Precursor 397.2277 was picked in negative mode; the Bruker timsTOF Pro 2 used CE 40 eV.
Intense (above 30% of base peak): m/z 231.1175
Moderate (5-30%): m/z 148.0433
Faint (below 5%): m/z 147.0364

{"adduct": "[M-H]-", "candidate_formulas": "C19H34N4O3S (-0.5 ppm), C21H35ClF4 (-3.4 ppm), C25H35O2P (-6.3 ppm), C18H35FO8 (+8.5 ppm); 58 CHNOPSFCl formulas within 10 ppm", "formula": "C19H34N4O3S", "fragments": "231.1175 C10H19N2O2S-, 148.0433 C5H10NO2S-", "groups": "tertiary amine; sulfonamide; urea; piperidine; pyrrolidine", "smiles": "N(C(=O)N1CCCC(S(=O)(=O)NC2CCCC2)C1)C1CC2CCC(C1)N2C"}
